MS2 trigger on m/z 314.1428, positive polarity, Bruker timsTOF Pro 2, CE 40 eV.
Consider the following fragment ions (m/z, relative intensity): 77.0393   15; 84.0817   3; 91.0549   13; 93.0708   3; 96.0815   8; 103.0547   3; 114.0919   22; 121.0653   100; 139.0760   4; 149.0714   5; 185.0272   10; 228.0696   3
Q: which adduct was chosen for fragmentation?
[M+H]+
Mass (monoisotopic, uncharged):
313.1348
Neutral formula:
C15H23NO4S
Functional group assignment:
methoxy; sulfonamide; benzene ring; piperidine
SMILES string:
CCOc1cccc(S(=O)(=O)N2CCCC(COC)C2)c1
Common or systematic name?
1-(3-ethoxybenzenesulfonyl)-3-(methoxymethyl)piperidine
